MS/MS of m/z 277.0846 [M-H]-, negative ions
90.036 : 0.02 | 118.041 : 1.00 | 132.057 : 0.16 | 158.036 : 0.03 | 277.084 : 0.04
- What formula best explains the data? C14H10N6O
- What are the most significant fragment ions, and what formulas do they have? 158.036 C8H4N3O-, 132.057 C7H6N3-, 118.041 C6H4N3-
- Output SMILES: O=C(Nc1cccc2cn[nH]c12)c1cnn2cccnc12
- MS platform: Bruker timsTOF Pro 2
- Collision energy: stepped 20/40/60 eV
- Collision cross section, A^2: 164.3
